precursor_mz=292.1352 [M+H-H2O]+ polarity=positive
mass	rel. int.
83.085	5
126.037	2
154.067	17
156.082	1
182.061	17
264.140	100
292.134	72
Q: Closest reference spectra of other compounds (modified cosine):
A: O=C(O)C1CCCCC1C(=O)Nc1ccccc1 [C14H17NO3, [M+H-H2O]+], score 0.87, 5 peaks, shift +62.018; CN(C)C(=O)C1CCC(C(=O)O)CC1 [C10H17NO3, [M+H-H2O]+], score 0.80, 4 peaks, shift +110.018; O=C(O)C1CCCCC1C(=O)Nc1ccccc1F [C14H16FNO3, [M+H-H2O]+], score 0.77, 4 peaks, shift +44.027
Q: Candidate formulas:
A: C16H20FNO4 (+2.8 ppm), C14H25F2NS2 (-3.8 ppm), C19H19NO3 (+6.5 ppm), C16H21ClFN3 (-7.5 ppm), C13H24FNO4S (-8.1 ppm); 29 CHNOPSFCl formulas within 10 ppm
Q: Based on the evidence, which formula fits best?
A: C16H20FNO4
Q: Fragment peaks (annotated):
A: 264.140 C15H19FNO2+, 182.061 C9H9FNO2+, 154.067 C8H9FNO+, 83.085 C6H11+
Q: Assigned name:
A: 3-[(4-ethoxy-2-fluorophenyl)carbamoyl]cyclohexane-1-carboxylic acid
Q: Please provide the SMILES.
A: CCOc1ccc(NC(=O)C2CCCC(C(=O)O)C2)c(F)c1
Q: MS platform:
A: Bruker timsTOF Pro 2
Q: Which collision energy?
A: 20 eV
Q: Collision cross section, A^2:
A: 169.3
